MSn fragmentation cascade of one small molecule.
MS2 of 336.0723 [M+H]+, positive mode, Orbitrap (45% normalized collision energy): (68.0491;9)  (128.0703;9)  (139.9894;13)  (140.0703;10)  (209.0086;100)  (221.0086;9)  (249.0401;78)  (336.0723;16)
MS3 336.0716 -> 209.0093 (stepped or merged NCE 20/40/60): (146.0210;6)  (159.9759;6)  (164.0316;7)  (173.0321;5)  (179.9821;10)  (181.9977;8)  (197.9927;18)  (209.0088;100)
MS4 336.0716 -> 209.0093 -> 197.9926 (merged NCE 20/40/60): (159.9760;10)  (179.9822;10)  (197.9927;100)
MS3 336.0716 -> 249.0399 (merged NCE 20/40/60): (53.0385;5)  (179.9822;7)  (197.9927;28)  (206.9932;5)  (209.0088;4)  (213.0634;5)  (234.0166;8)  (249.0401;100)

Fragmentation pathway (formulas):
C13H14ClF3N3O2+ -(C6H9NO2)-> C7H5ClF3N2+
C13H14ClF3N3O2+ -(C3H5NO2)-> C10H9ClF3N2+
1. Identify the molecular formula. C13H13ClF3N3O2
2. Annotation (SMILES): O=C1OCCN1C1CCN(c2ncc(C(F)(F)F)cc2Cl)C1
